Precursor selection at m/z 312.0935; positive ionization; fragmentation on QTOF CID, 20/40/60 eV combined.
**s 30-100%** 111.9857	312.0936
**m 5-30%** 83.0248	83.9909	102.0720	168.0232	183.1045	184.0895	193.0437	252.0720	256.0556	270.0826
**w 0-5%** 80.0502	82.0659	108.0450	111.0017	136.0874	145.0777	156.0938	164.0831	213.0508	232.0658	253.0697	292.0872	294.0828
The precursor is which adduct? [M+H]+. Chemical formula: C12H14FN5O2S. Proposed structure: Cc1nnc(N2CC(F)CC2CNC(=O)c2cscn2)o1. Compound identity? N-{[(2S,4S)-4-fluoro-1-(5-methyl-1,3,4-oxadiazol-2-yl)pyrrolidin-2-yl]methyl}-1,3-thiazole-4-carboxamide.
